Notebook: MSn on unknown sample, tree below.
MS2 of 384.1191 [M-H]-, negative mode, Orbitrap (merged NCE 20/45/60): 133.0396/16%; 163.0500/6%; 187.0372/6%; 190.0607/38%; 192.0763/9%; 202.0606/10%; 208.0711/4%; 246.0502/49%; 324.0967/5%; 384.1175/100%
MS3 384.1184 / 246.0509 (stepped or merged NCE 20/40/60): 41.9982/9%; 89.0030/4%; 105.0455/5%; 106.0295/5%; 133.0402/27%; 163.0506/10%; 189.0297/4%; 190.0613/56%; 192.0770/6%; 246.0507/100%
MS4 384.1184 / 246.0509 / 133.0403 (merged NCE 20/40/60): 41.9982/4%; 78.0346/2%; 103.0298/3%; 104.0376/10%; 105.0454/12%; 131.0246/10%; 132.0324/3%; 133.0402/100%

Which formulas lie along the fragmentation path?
C19H18N3O6-, minus C8H10O2 gives C11H8N3O4-, minus C4H3NO3 gives C7H5N2O-
From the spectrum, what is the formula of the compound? C19H19N3O6. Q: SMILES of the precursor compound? COc1cccc(C2C3=C(COC3=O)Nc3c2c(=O)n(C)c(=O)n3C)c1OC.
